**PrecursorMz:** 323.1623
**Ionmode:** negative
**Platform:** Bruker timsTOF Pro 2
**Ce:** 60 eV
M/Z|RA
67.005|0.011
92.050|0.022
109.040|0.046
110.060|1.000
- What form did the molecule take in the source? [M-H]-
- State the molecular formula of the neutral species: C16H24N2O5
- Functional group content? carboxylic acid, amide
- Compound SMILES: C(=O)(O)C1(NC(=O)c2cc(C(C)C)on2)CC(OCC)C1(C)C
